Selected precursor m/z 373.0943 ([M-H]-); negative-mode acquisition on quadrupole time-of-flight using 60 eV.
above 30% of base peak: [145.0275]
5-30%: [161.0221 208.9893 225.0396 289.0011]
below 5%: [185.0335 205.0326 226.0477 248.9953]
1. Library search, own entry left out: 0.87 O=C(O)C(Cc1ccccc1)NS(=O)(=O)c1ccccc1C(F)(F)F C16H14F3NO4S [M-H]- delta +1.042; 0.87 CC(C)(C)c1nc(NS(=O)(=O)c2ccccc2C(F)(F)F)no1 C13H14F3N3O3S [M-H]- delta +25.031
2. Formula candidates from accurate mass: C15H17F3N4O2S (-2.3 ppm), C15H23ClF3O3P (-2.6 ppm), C22H21Cl2F (+3.1 ppm), C10H15FN10O3S (-4.7 ppm), C18H13F3N4O2 (+6.7 ppm); 140 CHNOPSFCl formulas within 10 ppm
3. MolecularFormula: C15H17F3N4O2S
4. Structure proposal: O=S(=O)(Nc1ncn(C2CCCCC2)n1)c1cccc(C(F)(F)F)c1
